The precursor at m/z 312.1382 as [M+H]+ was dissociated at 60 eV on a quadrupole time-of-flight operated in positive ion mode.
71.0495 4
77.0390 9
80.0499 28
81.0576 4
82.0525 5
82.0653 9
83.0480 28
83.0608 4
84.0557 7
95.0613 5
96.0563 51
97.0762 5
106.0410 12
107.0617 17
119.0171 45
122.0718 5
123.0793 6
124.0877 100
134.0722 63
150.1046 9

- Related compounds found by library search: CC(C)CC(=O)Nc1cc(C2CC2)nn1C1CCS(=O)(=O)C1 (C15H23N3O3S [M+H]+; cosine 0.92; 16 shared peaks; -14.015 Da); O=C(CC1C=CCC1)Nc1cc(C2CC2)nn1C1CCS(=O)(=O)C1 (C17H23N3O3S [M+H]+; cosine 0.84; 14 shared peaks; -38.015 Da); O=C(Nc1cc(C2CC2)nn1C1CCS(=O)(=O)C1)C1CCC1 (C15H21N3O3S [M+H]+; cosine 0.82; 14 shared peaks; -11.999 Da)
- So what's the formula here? C14H21N3O3S
- Annotate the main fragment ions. 134.0722 C7H8N3+; 124.0877 C6H10N3+; 122.0718 C6H8N3+; 119.0171 C4H7O2S+; 107.0617 C6H7N2+
- What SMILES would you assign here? C(C)(C)C(=O)Nc1cc(C2CC2)nn1C1CCS(=O)(=O)C1
